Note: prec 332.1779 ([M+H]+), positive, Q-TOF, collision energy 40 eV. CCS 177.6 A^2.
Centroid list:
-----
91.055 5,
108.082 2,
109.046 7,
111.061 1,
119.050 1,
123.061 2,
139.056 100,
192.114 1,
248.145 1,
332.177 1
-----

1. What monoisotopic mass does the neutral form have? 331.1696
2. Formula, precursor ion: C18H23FN3O2+
3. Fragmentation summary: 139.056 C8H8FO+; 109.046 C7H6F+; 91.055 C7H7+
4. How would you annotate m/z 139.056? C8H8FO+
5. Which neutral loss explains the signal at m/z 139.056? C10H15N3O
6. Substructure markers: 109.046 = fluorobenzyl; 91.055 = benzyl/tropylium
7. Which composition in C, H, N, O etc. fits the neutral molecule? C18H22FN3O2
8. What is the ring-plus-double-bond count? 9
9. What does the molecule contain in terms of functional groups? alcohol, tertiary amine, benzene ring, pyrrolidine, aryl fluoride
10. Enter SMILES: Cc1noc(C23CCCC2CN(Cc2cc(CO)ccc2F)C3)n1
